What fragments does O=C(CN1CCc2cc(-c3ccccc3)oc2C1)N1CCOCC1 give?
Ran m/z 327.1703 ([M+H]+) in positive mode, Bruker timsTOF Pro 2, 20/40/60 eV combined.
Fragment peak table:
86.060: 0.111 <C4H8NO+>; 88.076: 0.071 <C4H10NO+>; 100.076: 0.726 <C5H10NO+>; 141.070: 0.078 <C11H9+>; 157.097: 1.000 <C7H13N2O2+>; 183.081: 0.377 <C13H11O+>
CCS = 187.1
